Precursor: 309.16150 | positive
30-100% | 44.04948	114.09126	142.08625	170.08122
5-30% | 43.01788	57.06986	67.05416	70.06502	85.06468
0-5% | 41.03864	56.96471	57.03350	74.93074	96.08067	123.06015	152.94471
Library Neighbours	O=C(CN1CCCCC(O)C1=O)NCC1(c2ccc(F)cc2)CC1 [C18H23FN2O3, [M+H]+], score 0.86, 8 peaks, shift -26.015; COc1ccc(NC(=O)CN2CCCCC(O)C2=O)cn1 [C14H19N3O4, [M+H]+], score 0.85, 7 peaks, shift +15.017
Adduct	[M+H]+
Candidate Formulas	C17H25O3P (+0.3 ppm), C16H21FN2O3 (+2.0 ppm), C14H23F3N2S (+2.7 ppm); 12 CHNOPSFCl formulas within 5 ppm
Formula	C16H21FN2O3
Smiles	Cc1ccc(CNC(=O)CN2CCCCC(O)C2=O)cc1F
Instrument	Orbitrap ID-X, MSn scans merged into one pseudo-MS2
Collision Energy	NCE 15/20/40/60 merged
